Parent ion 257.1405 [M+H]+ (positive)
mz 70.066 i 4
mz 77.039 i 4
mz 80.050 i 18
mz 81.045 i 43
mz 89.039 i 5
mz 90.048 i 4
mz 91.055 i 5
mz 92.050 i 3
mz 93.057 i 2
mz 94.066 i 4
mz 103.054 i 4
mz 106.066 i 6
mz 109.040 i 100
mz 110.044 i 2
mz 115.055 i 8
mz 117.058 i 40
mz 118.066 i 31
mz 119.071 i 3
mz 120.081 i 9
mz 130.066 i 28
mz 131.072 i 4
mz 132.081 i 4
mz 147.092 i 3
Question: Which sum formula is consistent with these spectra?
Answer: C14H16N4O
Question: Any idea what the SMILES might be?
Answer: Cc1nc(C(=O)N2CCCC2c2cccnc2)c[nH]1
Question: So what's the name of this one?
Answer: 3-[1-(2-methyl-1H-imidazole-4-carbonyl)pyrrolidin-2-yl]pyridine
Question: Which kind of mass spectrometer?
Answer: Bruker timsTOF Pro 2
Question: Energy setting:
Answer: 60 eV
